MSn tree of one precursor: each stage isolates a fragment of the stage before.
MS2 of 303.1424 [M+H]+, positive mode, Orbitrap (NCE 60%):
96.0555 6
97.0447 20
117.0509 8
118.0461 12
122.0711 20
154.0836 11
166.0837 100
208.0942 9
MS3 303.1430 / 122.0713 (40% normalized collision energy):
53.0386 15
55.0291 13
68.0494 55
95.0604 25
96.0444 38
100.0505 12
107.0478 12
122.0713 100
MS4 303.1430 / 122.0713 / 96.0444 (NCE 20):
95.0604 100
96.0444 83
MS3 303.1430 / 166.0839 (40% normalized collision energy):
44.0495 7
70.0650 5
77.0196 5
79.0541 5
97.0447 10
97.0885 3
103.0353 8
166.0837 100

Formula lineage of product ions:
C13H18F3N4O+, minus C7H10F3NO gives C6H8N3+
C13H18F3N4O+, minus C6H7N3O gives C7H11F3N+
Predicted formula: C13H17F3N4O
Q: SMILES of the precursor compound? C1CN(C(=O)C2CCc3nncn3C2)CCC1C(F)(F)F
